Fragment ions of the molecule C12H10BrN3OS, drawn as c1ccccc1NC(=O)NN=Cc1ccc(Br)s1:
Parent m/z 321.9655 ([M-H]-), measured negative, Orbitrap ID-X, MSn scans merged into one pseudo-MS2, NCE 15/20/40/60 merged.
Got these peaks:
68.980 [4]
74.004 [7]
78.919 [100] "Br-"
81.976 [3]
93.988 [5] "C5H2S-"
94.996 [19] "C5H3S-"
105.976 [23] "C5NS-"
123.002 [28] "C5H3N2S-"
202.928 [31] "C5H4BrN2S-"
321.966 [4] "C12H9BrN3OS-"
